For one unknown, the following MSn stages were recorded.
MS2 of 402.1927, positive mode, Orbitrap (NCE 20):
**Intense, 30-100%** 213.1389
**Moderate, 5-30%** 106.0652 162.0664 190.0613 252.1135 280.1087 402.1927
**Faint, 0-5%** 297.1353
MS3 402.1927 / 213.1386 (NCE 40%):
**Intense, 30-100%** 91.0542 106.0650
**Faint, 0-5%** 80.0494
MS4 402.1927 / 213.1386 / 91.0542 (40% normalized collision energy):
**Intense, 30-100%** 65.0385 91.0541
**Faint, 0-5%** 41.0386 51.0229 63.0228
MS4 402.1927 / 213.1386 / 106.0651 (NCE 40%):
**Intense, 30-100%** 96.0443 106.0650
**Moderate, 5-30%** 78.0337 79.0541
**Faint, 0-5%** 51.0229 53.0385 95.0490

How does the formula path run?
C23H24N5O2+, minus C9H7N3O2 gives C14H17N2+, minus C7H10N2 gives C7H7+
C23H24N5O2+, minus C9H7N3O2 gives C14H17N2+, minus C7H9N gives C7H8N+
adduct: [M+H]+
formula: C23H23N5O2
smiles: Cc1nc2cc[nH]n2c(=O)c1CC(=O)N(Cc1ccccc1)C(C)c1ccccn1
